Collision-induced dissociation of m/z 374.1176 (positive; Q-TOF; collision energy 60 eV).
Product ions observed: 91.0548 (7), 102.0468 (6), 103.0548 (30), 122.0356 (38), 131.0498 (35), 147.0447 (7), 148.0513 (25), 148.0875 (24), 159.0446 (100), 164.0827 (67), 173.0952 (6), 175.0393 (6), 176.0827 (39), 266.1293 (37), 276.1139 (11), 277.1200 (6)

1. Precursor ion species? [M+H]+
2. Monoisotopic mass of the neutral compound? 373.1096
3. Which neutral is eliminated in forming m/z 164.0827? C10H10O3S
4. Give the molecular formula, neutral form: C18H19N3O4S
5. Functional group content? amide; benzene ring; furan; pyrazole
6. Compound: 3-(methanesulfonylmethyl)-N-{4H,5H,6H,7H-pyrazolo[1,5-a]pyridin-2-yl}-1-benzofuran-2-carboxamide
7. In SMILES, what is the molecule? CS(=O)(=O)Cc1c(C(=O)Nc2cc3n(n2)CCCC3)oc2ccccc12
